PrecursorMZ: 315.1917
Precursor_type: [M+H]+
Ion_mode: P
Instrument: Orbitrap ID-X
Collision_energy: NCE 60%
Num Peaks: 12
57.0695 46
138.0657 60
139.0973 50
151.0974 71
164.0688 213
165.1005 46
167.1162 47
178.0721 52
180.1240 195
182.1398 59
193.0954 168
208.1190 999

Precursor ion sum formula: C16H23N6O+
The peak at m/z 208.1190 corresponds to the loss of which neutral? C7H9N
Molecular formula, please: C16H22N6O
double_bond_equivalents: 9
Q: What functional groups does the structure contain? aniline nitrogen, urea, benzene ring, pyrimidine
Translate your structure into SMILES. Cc1ccccc1NC(=O)Nc1cnc(N(C)C)nc1N(C)C
